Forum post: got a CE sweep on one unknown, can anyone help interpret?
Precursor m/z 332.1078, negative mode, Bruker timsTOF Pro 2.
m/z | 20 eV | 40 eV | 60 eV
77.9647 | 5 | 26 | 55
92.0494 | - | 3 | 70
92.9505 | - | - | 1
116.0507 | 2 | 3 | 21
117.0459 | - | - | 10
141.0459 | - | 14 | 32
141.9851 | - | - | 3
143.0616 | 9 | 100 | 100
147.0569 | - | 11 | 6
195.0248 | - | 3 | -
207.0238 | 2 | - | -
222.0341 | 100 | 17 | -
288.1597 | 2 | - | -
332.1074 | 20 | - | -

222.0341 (C9H8N3O2S-) is most intense at low collision energy but is overtaken by 143.0616 (C9H7N2-) at high collision energy.
Question: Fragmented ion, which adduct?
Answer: [M-H]-
Question: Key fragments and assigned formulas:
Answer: 222.0341 C9H8N3O2S-, 143.0616 C9H7N2-, 141.0459 C9H5N2-, 92.0494 C6H6N-, 77.9647 NO2S-
Question: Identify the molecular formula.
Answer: C16H19N3O3S
Question: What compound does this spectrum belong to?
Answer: N-{3-hydroxyspiro[3.3]heptan-1-yl}-1-phenyl-1H-pyrazole-4-sulfonamide
Question: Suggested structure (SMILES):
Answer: c1ccccc1-n1cc(S(=O)(=O)NC2CC(O)C23CCC3)cn1
